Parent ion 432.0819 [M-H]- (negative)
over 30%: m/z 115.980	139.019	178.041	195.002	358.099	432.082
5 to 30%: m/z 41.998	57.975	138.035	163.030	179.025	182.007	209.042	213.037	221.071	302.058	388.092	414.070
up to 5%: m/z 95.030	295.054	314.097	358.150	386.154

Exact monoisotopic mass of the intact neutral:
433.0896
Based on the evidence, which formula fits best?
C23H16FN3O3S
Give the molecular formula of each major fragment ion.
388.092 C22H15FN3OS-; 57.975 CNS-; 41.998 CNO-
Enter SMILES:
O=C(CSc1nnc(-c2cccc(F)c2)o1)Nc1ccccc1C(=O)c1ccccc1
Give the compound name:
N-(2-benzoylphenyl)-2-[[5-(3-fluorophenyl)-1,3,4-oxadiazol-2-yl]sulfanyl]acetamide
Which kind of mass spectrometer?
Orbitrap ID-X
Which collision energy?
NCE 20
